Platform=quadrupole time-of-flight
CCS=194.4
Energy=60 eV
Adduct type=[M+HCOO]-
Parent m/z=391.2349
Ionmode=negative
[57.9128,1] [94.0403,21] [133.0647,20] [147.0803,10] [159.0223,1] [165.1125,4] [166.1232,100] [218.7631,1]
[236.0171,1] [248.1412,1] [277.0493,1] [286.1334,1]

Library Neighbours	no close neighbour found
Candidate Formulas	C19H30N4O2 (-0.5 ppm), C18H34O6 (+3.3 ppm), C12H27FN10O (+3.9 ppm), C17H35N2O3P (-5.3 ppm), C18H35ClN2O2 (-5.8 ppm); 14 CHNOPSFCl formulas within 10 ppm
Formula	C19H30N4O2
Precursor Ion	C20H31N4O4-
Fragments	166.1232 C10H16NO-; 147.0803 C10H11O-; 133.0647 C9H9O-; 94.0403 C4H4N3-
Smiles	Cn1cnnc1C1CC(O)C(CNC(=O)C(C2CCC2)C2CCC2)C1
